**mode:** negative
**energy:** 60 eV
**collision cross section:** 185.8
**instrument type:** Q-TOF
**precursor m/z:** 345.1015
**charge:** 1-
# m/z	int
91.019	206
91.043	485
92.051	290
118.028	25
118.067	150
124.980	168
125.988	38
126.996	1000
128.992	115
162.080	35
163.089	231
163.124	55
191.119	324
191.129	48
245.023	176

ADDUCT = [M-H]-
FORMULA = C18H19ClN2O3
SMILES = CCN(CC)C(=O)c1cccc(NC(=O)c2cc(Cl)ccc2O)c1
